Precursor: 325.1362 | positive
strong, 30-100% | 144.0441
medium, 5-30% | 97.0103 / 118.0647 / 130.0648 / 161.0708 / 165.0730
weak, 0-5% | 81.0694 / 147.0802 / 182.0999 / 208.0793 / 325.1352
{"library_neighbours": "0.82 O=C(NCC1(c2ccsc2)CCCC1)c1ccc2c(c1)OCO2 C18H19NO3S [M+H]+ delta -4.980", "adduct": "[M+H]+", "formula": "C19H20N2OS", "groups": "amide; benzene ring; indole; thiophene", "smiles": "c1(C2(CNC(=O)c3cc4ccccc4[nH]3)CCCC2)ccsc1", "instrument": "Orbitrap ID-X", "collision_energy": "NCE 30"}
